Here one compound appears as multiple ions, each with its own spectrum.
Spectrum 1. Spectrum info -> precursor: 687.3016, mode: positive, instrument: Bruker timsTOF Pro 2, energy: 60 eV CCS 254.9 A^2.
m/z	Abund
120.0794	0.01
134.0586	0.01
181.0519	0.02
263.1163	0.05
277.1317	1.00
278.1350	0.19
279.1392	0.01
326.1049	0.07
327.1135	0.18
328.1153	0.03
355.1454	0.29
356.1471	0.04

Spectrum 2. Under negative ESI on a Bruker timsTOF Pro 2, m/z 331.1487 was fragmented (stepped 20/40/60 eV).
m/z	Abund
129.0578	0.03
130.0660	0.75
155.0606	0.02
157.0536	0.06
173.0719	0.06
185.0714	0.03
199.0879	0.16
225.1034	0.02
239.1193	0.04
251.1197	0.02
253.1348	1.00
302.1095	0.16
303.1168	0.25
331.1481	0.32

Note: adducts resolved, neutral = 332.1562 from 687.3016 as [2M+Na]+, 332.1560 from 331.1487 as [M-H]-.
Neutral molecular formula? C18H24N2O2S. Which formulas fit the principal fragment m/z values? from the [2M+Na]+ precursor, 327.1135 C16H20N2NaO2S+; 277.1317 C16H18N2NaO+; 263.1163 C15H16N2NaO+. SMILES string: C1(NC(=O)c2c(C)[nH]c3ccccc23)CCCC(S(=O)CC)C1.
